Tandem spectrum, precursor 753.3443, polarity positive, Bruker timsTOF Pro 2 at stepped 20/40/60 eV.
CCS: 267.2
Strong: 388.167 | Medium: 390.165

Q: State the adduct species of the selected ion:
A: [2M+Na]+
Q: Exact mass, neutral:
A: 365.1773
Q: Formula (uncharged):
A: C18H27N3O3S
